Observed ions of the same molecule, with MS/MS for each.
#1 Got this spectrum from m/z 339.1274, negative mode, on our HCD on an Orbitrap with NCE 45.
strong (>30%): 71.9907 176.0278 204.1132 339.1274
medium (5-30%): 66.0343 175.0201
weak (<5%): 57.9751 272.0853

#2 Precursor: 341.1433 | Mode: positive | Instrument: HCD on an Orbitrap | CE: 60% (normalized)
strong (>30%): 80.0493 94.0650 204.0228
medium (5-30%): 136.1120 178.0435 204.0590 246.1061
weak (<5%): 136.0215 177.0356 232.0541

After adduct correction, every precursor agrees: 340.1347 from 339.1274 as [M-H]-; 340.1360 from 341.1433 as [M+H]+.
1. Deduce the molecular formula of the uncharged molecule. C18H20N4OS
2. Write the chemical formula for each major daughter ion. from the [M+H]+ precursor, 246.1061 C13H16N3S+; 204.0228 C9H6N3OS+; 178.0435 C8H8N3S+; 94.0650 C6H8N+; 80.0493 C5H6N+
3. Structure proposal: CC(C)CC(C(=O)Nc1nc(-c2cccnc2)cs1)n1cccc1
